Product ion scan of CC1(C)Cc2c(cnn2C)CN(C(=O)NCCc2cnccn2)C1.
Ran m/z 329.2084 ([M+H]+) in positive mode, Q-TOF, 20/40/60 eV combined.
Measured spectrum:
95.0608 / 0.03 [C5H7N2+]
107.0612 / 0.17 [C6H7N2+]
109.0768 / 1.00 [C6H9N2+]
150.0671 / 0.27 [C7H8N3O+]
163.1243 / 0.03 [C10H15N2+]
180.1504 / 0.61 [C10H18N3+]
206.1293 / 0.20 [C11H16N3O+]
329.2087 / 0.23 [C17H25N6O+]
CCS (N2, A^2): 178.3
